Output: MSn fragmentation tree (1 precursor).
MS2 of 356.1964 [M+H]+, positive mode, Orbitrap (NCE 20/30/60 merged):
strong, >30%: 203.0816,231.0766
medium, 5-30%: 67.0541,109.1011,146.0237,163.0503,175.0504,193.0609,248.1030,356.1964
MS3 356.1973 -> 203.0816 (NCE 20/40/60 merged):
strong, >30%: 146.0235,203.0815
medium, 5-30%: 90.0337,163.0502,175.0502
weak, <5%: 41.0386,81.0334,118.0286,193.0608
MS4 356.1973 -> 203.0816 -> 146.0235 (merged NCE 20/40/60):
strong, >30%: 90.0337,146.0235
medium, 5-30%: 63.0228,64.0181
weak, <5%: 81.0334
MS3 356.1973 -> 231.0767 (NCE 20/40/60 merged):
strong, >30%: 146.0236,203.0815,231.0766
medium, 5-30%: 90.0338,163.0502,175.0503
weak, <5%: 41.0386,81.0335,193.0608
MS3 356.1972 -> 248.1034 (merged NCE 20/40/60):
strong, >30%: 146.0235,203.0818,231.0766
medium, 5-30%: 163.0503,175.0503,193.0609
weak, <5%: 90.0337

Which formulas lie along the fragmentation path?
C20H26N3O3+ -(C9H15NO)-> C11H11N2O2+ -(C3H7N)-> C8H4NO2+
C20H26N3O3+ -(C8H15N)-> C12H11N2O3+
C20H26N3O3+ -(C8H12)-> C12H14N3O3+
Question: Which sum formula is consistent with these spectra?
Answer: C20H25N3O3
Question: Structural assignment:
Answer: C(=O)(CCCn1c(=O)[nH]c2ccccc2c1=O)NCCC1=CCCCC1
